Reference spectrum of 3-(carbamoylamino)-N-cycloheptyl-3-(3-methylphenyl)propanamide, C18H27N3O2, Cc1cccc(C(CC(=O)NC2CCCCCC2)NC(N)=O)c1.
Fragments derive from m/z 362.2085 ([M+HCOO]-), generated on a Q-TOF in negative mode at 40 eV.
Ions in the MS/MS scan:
117.0712	6
154.1242	50
256.1697	100
273.1995	2
CCS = 193.2
